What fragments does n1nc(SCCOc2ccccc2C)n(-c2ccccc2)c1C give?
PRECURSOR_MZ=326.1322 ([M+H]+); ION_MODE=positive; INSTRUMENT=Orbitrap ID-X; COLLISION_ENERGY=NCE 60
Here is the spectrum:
190.043;1000
91.054;576
192.059;538
149.017;449
218.075;234
177.048;217
42.034;179
118.065;134
107.085;132
191.051;122
163.032;105
115.054;104
